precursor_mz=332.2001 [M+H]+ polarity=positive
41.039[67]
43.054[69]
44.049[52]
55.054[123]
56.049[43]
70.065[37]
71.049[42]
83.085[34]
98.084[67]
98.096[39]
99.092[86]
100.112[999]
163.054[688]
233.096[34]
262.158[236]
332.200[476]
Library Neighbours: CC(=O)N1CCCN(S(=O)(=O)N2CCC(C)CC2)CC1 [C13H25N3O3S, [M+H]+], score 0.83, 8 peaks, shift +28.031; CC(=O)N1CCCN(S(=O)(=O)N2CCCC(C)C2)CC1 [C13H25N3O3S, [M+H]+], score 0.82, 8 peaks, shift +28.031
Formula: C15H29N3O3S
Smiles: CC(C)C(=O)N1CCCN(S(=O)(=O)N2CCCCC2C)CC1
Instrument: Orbitrap ID-X, MSn scans merged into one pseudo-MS2
Collision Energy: NCE 20/30/40/60 merged
